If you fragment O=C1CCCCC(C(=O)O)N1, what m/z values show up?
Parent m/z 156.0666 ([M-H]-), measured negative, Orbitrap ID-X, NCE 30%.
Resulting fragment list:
156.066 100 C7H10NO3-
112.076 22 C6H10NO-
